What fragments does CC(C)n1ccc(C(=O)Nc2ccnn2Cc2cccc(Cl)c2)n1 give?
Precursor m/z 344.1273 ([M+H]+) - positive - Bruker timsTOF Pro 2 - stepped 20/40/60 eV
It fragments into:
125.0158 <100.0%> <C7H6Cl+>
137.0715 <89.5%> <C7H9N2O+>
344.1282 <74.2%> <C17H19ClN5O+>
95.0243 <59.4%> <C4H3N2O+>
326.1178 <11.2%> <C17H17ClN5+>
89.0389 <10.0%> <C7H5+>
219.0330 <9.9%> <C11H8ClN2O+>
261.0799 <8.5%>
99.0000 <6.3%>
284.0709 <5.4%> <C14H11ClN5+>
184.0642 <4.6%>
235.1004 <2.2%>
